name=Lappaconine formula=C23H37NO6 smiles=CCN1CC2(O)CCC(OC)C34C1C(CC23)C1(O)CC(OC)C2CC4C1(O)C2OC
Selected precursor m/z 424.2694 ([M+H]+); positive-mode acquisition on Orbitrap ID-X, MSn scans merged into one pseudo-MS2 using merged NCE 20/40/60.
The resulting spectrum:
58.0648, 6 [C3H8N+]; 84.0804, 3 [C5H10N+]; 102.0463, 3; 105.0695, 2; 128.0619, 11 [C10H8+]; 129.0697, 8 [C10H9+]; 131.0852, 2 [C10H11+]; 174.1275, 2 [C12H16N+]; 392.2431, 2 [C22H34NO5+]; 424.2690, 100 [C23H38NO6+]
